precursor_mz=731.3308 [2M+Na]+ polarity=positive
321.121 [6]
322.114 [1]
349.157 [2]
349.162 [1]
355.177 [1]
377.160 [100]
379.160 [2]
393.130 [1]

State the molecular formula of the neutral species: C19H22N4O3
What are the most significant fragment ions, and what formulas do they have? 377.160 C19H22N4NaO3+
What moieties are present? amide, benzene ring, pyrrolidine
Structure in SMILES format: O=C(c1cccc2c1OCCO2)N1CCCC1Cn1cc(C2CC2)nn1
Instrument: Bruker timsTOF Pro 2
Which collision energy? 20/40/60 eV combined
Collision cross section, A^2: 258.3
